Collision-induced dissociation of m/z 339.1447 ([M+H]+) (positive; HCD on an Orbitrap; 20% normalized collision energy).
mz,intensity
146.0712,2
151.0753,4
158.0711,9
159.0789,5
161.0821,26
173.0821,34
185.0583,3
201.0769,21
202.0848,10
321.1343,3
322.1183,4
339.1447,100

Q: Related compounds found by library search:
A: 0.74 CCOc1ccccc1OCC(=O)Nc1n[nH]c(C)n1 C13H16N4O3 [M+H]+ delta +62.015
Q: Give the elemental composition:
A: C18H18N4O3
Q: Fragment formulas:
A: 322.1183 C18H16N3O3+; 202.0848 C10H10N4O+; 201.0769 C10H9N4O+; 173.0821 C9H9N4+; 161.0821 C8H9N4+; 159.0789 C9H9N3+; 158.0711 C9H8N3+; 151.0753 C9H11O2+
Q: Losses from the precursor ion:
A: H3N (ammonia) to 322.1183
Q: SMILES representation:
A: C(=O)(COc1ccccc1OCC)NN=C1N=C(N)c2ccccc21
